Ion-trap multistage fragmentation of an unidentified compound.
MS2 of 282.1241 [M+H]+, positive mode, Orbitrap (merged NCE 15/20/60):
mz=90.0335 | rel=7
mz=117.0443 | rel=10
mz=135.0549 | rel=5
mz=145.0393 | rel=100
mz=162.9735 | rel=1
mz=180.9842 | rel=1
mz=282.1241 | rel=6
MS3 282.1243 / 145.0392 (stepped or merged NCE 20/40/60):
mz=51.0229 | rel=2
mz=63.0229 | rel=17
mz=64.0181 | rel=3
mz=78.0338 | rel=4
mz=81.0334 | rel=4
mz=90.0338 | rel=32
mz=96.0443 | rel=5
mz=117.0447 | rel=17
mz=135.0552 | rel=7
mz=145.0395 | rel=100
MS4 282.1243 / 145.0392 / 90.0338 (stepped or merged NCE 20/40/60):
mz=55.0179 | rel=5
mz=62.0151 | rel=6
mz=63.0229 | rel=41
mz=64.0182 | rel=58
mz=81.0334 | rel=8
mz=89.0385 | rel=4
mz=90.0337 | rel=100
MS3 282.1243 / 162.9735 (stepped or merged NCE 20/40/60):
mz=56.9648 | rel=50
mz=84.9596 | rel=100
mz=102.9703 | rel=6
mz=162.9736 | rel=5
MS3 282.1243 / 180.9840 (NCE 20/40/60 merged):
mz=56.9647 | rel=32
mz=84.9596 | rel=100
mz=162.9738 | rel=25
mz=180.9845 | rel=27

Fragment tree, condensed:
C16H16N3O2+, minus C8H11NO gives C8H5N2O+, minus C2HNO gives C6H4N+
Formula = C16H15N3O2
Smiles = c1c(C)ccc(NC(=O)c2cnn3ccccc23)c1OC
